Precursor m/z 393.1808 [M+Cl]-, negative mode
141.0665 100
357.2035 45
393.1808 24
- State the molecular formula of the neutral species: C18H26N6O2
- Top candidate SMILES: CCCc1c(NC(=O)NC(CCC)C(N)=O)cnn1-c1cc(C)ccn1
- Instrument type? Orbitrap ID-X
- CE: 20% (normalized)
